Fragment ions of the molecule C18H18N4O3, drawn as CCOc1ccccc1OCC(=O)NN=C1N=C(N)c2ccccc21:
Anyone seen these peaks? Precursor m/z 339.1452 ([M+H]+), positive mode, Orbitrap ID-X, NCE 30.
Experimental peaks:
HIGH, > 30 %:
158.0712 [C9H8N3+]	159.0790 [C9H9N3+]	161.0822 [C8H9N4+]	173.0822 [C9H9N4+]
MID, 5–30 %:
123.0440 [C7H7O2+]	146.0712 [C8H8N3+]	151.0753 [C9H11O2+]	156.0555 [C9H6N3+]	157.0635 [C9H7N3+]	160.0744 [C8H8N4+]	185.0584 [C10H7N3O+]	201.0771 [C10H9N4O+]	202.0849 [C10H10N4O+]	339.1450 [C18H19N4O3+]
LOW, ≤ 5 %:
145.0634 [C8H7N3+]	145.0761
